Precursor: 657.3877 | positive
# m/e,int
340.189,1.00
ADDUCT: [2M+Na]+
FORMULA: C19H27NO3
PRECURSOR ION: C38H54N2NaO6+
FRAGMENTS: 340.189 C19H27NNaO3+
RDBE: 7
INSTRUMENT: Bruker timsTOF Pro 2
COLLISION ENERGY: 20/40/60 eV combined
CCS: 246.0
